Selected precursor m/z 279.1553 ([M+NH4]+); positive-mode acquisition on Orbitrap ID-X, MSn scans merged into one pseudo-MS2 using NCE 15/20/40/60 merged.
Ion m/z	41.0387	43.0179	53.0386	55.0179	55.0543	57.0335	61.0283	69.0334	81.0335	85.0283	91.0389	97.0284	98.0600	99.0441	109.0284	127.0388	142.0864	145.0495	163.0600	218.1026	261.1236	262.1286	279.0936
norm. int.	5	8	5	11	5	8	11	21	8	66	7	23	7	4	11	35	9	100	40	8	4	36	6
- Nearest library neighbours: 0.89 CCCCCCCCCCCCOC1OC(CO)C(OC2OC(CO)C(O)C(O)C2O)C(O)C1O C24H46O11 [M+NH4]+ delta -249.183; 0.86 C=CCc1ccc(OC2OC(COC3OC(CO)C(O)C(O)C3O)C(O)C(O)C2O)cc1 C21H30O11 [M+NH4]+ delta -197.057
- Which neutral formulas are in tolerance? C7H15F4N5O (+0.8 ppm), C11H19NO6 (+0.9 ppm), C9H19ClF3N3 (-1.9 ppm), C12H15N5O2 (-4.2 ppm); 6 CHNOPSFCl formulas within 5 ppm
- Composition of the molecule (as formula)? C11H19NO6
- Write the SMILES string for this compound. CC(C#N)C(C)OC1OC(CO)C(O)C(O)C1O
